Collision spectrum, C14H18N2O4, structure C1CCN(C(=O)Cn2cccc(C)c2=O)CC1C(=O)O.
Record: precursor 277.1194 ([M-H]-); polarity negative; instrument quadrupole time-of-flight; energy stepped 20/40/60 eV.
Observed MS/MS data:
MZ | 92.050 | 94.065 | 108.045 | 122.061 | 128.071 | 233.129 | 277.120
Abund | 3 | 2 | 7 | 68 | 54 | 78 | 100
assignment | C6H6N- | C6H8N- | C6H6NO- | C7H8NO- | C6H10NO2- | C13H17N2O2- | C14H17N2O4-
